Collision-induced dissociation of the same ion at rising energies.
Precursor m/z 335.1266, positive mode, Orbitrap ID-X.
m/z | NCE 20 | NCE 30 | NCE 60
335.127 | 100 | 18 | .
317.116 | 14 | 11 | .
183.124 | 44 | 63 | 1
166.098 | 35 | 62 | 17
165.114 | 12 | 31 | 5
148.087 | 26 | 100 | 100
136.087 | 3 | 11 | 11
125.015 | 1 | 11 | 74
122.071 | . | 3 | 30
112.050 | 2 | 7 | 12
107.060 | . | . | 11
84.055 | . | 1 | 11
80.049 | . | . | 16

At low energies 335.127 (C16H20ClN4O2+) dominates the spectrum; 148.087 (C8H10N3+) does so at high energies.
1. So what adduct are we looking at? [M+H]+
2. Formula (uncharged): C16H19ClN4O2
3. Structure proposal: Cc1nc(C2CCC(CNC(=O)Cc3ccccc3Cl)O2)n[nH]1
